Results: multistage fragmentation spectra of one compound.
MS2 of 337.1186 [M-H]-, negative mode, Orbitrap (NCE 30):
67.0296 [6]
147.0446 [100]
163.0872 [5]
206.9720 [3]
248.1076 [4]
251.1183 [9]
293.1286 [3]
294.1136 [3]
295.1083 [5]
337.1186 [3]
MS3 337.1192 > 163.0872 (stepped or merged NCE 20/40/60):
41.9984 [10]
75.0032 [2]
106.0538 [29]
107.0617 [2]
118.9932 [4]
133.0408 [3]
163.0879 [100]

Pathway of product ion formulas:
C19H17N2O4- -(C10H6O3)-> C9H11N2O-
Based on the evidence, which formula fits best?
C19H18N2O4
Propose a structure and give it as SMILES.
CCC(=O)Nc1ccc(NC(=O)CC2OC(=O)c3ccccc32)cc1
